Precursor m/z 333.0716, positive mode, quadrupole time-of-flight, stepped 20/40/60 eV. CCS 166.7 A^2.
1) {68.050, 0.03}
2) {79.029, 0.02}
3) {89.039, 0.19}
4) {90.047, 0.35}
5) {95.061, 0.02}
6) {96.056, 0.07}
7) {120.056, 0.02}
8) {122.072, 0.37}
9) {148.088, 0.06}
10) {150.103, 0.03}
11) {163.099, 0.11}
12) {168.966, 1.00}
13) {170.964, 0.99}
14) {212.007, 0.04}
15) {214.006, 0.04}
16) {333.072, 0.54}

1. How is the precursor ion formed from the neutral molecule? [M+H]+
2. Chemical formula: C15H17BrN4
3. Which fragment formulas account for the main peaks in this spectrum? 168.966 C7H6Br+, 163.099 C8H11N4+, 122.072 C6H8N3+, 90.047 C7H6+, 89.039 C7H5+
4. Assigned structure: Brc1ccccc1CN1CCN(c2cnccn2)CC1
